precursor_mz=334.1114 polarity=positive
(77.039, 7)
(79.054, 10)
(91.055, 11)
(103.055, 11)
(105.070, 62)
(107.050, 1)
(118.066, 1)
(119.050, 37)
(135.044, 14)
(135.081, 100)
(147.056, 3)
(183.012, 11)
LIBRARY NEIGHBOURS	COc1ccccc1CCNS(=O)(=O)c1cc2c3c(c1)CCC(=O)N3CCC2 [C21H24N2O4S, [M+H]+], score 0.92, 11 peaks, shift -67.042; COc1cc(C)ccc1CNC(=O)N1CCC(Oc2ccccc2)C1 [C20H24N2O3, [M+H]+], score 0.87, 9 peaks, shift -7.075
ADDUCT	[M+H]+
NEUTRAL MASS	333.1035
FORMULA	C17H19NO4S
SMILES	COc1ccccc1CCNS(=O)(=O)c1ccc2c(c1)CCO2
INSTRUMENT	Bruker timsTOF Pro 2
COLLISION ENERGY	40 eV
CCS	172.1
